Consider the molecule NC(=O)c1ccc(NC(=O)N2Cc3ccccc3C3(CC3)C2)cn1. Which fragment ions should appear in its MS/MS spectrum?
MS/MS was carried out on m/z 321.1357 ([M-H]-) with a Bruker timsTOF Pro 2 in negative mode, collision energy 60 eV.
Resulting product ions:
<masses>91.0303 93.0459 102.0362 116.0516 118.0419 119.0261 121.0410 128.0504 129.0728 136.0519 140.0514 142.0661 153.0606 154.0671 156.0815 183.0180</masses>
<heights>263 869 21 212 40 999 120 26 236 765 33 89 52 193 129 34</heights>
CCS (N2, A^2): 182.6
